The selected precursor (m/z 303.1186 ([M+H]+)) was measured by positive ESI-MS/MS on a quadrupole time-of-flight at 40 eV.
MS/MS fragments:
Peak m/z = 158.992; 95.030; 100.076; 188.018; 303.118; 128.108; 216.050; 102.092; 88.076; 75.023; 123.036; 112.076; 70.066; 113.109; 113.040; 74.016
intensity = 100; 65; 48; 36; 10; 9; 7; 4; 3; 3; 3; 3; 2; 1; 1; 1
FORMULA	C13H19FN2O3S
SMILES	O=S(=O)(NCCCN1CCOCC1)c1cccc(F)c1
